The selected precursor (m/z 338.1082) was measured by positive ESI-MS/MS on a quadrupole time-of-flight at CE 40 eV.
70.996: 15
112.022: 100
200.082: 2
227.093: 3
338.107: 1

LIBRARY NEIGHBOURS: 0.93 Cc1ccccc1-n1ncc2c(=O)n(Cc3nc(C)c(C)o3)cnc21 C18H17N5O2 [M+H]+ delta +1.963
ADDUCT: [M+H]+
NEUTRAL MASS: 337.0997
CANDIDATE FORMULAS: C11H14F3N5O4 (+3.4 ppm), C17H15N5OS (+3.5 ppm), C13H15N5O6 (-3.9 ppm), C19H16ClN3O (+8.1 ppm), C9H14ClF2N9O (+9.3 ppm); 71 CHNOPSFCl formulas within 10 ppm
FORMULA: C17H15N5OS
PRECURSOR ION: C17H16N5OS+
FRAGMENTS: 227.093 C12H11N4O+, 112.022 C5H6NS+
SMILES: Cc1nc(Cn2cnc3c(cnn3-c3ccccc3C)c2=O)cs1
NAME: 5-[(2-methyl-1,3-thiazol-4-yl)methyl]-1-(2-methylphenyl)-1H,4H,5H-pyrazolo[3,4-d]pyrimidin-4-one
